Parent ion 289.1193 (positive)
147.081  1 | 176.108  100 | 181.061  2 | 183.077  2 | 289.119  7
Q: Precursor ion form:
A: [M+H]+
Q: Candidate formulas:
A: C15H16N2O4 (+3.5 ppm), C13H18F2N2OS (+4.3 ppm), C15H16F4O (-5.9 ppm); 37 CHNOPSFCl formulas within 10 ppm
Q: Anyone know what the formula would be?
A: C15H16N2O4
Q: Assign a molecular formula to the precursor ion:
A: C15H17N2O4+
Q: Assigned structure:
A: CC1CN(Cc2nc(C(=O)O)co2)Cc2ccccc2O1
Q: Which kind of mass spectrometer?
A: Bruker timsTOF Pro 2
Q: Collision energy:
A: 20 eV
